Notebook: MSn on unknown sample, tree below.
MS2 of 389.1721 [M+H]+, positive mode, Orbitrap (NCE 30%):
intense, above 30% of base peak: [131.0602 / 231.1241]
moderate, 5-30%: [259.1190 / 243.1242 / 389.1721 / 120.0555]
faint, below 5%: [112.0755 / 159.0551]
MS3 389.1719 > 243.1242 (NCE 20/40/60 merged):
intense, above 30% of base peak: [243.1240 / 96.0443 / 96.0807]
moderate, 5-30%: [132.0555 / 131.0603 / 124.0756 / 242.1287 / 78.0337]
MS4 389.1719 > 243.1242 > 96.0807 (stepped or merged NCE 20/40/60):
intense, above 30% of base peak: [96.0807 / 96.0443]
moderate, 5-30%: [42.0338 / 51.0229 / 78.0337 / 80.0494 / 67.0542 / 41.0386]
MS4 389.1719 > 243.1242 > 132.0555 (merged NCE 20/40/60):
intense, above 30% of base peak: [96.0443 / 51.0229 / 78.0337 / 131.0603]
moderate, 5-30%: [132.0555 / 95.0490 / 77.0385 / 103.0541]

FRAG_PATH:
C21H21N6O2+ -(C8H6N2O)-> C13H15N4O+ -(C7H5N3O)-> C6H10N+
C21H21N6O2+ -(C8H6N2O)-> C13H15N4O+ -(C6H9NO)-> C7H6N3+
1. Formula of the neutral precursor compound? C21H20N6O2
2. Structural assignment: O=C(Cn1ncc2ccccc21)N1CCC(c2nc(-c3ccccn3)no2)CC1
